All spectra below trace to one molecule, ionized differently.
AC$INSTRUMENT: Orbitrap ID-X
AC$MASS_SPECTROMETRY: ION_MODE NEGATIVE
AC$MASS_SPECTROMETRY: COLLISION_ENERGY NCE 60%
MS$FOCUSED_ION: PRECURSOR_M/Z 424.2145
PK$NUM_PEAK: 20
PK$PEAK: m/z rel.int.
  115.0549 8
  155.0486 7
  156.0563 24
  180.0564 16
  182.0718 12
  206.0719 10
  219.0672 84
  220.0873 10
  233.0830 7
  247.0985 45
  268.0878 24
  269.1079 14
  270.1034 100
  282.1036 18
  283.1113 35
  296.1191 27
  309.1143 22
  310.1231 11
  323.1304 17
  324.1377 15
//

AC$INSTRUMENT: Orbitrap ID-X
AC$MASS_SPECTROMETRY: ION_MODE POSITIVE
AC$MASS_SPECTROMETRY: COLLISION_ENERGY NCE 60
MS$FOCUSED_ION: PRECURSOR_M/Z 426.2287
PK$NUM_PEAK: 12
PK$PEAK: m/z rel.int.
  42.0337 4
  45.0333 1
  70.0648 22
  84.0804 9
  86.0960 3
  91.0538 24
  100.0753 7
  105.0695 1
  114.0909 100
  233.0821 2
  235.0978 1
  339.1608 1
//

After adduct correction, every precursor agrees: 425.2218 from 424.2145 as [M-H]-, 425.2214 from 426.2287 as [M+H]+.
1. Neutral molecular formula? C26H27N5O
2. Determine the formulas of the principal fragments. from the [M+H]+ precursor, 114.0909 C6H12NO+; 100.0753 C5H10NO+; 91.0538 C7H7+; 84.0804 C5H10N+; 70.0648 C4H8N+
3. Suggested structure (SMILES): Cc1c(Cc2ccccc2)c(NCCN2CCOCC2)n2c(nc3ccccc32)c1C#N
